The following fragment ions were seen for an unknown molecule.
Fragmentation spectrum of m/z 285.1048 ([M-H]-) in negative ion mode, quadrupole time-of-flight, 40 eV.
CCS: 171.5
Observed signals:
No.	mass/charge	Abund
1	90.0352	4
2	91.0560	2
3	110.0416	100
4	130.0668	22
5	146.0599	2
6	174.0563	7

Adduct [M-H]- -> M = 285.1048 + 1.0073 = 286.1121 Da
Accurate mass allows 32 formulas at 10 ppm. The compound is C16H15FN2O2 (+1.1 ppm, 10 rings plus double bonds).
The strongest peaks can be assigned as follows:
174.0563 C10H8NO2-, loss of C6H6FN
130.0668 C9H8N-, loss of C7H6FNO2
110.0416 C6H5FN-, loss of C10H9NO2
90.0352 C6H4N-, loss of C10H10FNO2
The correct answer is N-(4-fluorophenyl)-2-[(4-methylphenyl)formamido]acetamide, C16H15FN2O2, SMILES Cc1ccc(C(=O)NCC(=O)Nc2ccc(F)cc2)cc1.
